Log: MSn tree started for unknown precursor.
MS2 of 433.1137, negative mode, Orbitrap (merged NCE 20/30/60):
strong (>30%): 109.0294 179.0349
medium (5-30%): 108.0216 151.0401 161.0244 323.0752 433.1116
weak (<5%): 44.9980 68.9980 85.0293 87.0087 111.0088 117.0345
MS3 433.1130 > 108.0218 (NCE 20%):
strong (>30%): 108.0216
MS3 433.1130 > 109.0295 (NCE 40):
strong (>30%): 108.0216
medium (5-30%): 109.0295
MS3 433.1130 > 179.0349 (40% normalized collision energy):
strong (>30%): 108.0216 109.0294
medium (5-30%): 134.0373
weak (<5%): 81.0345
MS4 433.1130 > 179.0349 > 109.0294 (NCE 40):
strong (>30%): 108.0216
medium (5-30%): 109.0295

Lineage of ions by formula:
C21H21O10- -(C15H17O8)-> C6H4O2-
C21H21O10- -(C15H16O8)-> C6H5O2-
C21H21O10- -(C12H14O6)-> C9H7O4- -(C3H2O2)-> C6H5O2-
{"adduct": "[M-H]-", "formula": "C21H22O10", "smiles": "C1(O)C(O)C(COC(=O)C=CC2(O)C=CC(=O)C=C2)OC(Oc2ccc(O)cc2)C1O", "name": "Robustaside D"}
